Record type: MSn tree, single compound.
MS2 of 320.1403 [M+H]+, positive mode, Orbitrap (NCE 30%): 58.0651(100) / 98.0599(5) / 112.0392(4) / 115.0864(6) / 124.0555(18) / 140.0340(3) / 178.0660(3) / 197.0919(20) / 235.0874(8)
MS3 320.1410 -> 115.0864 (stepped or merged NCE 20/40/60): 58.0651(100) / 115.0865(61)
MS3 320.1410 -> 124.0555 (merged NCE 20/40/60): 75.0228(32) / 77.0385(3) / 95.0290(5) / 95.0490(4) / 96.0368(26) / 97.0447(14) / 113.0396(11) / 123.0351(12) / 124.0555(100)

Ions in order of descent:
C16H19FN3O3+ -(C11H8FNO2)-> C5H11N2O+
C16H19FN3O3+ -(C9H12N2O3)-> C7H7FN+
Which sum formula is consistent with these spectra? C16H18FN3O3
Output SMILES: O=C(NCC(=O)N1CCC1)C1CC(=O)N(c2ccc(F)cc2)C1
Identity: N-[2-(azetidin-1-yl)-2-oxoethyl]-1-(4-fluorophenyl)-5-oxopyrrolidine-3-carboxamide
